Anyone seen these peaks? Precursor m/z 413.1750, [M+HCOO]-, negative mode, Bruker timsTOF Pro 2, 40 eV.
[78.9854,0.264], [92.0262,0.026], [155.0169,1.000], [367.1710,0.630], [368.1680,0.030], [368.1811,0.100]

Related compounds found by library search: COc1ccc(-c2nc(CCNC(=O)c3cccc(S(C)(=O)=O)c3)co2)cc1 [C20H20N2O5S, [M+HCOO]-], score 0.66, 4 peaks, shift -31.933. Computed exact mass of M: 368.1770. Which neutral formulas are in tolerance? C18H28N2O4S (-0.5 ppm), C15H30Cl2N4O2 (+6.0 ppm), C13H26ClFN6O3 (+7.9 ppm), C15H32N2O4S2 (-9.6 ppm); 64 CHNOPSFCl formulas within 10 ppm. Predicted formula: C18H28N2O4S. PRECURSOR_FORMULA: C19H29N2O6S-. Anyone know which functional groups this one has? amide; sulfone; tertiary amine; benzene ring; morpholine. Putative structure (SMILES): CC1CN(C(C)(C)CNC(=O)c2cccc(S(C)(=O)=O)c2)CC(C)O1.
